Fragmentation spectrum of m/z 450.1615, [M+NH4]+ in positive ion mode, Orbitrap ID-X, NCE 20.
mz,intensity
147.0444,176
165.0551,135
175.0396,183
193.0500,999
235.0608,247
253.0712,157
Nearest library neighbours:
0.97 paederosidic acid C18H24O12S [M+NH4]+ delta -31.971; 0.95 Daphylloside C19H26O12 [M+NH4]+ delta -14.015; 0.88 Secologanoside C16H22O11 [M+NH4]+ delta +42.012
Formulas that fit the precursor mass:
C21H27Cl2FO4 (+1.5 ppm), C18H24O12 (+2.1 ppm), C23H18ClFN6 (+2.6 ppm), C13H30ClN6O2PS2 (-4.9 ppm); 123 CHNOPSFCl formulas within 5 ppm
Formula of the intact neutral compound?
C18H24O12
Deduce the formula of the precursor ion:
C18H28NO12+
Main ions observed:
235.0608 C12H11O5+, 193.0500 C10H9O4+, 175.0396 C10H7O3+
Which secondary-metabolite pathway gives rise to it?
Terpenoids / Monoterpenoids / Iridoids monoterpenoids
Inferred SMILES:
O(CC1=CC(O)C2C(C(=O)O)=COC(OC3OC(CO)C(O)C(O)C3O)C12)C(C)=O
Molecule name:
Asperulosidic acid
Organism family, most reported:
Rubiaceae
